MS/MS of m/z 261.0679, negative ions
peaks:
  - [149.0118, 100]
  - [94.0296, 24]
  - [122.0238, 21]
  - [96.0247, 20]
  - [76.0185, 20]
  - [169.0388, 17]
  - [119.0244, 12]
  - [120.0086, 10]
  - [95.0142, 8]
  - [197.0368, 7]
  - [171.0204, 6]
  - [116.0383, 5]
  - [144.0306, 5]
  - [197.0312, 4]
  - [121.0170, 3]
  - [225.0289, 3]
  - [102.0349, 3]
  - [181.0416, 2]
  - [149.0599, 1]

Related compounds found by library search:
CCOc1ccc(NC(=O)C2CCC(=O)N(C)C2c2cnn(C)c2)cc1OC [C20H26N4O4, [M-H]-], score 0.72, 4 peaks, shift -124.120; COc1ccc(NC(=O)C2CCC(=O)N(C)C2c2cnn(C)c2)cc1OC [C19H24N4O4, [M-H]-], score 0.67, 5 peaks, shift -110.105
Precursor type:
[M-H]-
From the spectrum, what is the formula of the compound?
C13H11FN2O3
Which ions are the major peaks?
149.0118 C7H3NO3-, 122.0238 C6H4NO2-, 121.0170 C6H3NO2-, 120.0086 C6H2NO2-, 119.0244 C6H3N2O-, 96.0247 C5H3FN-, 94.0296 C5H4NO-, 76.0185 C5H2N-
Candidate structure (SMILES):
COc1ccc(O)c(NC(=O)c2ccncc2F)c1
Instrument:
Bruker timsTOF Pro 2
Energy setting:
60 eV
Collision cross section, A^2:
222.1
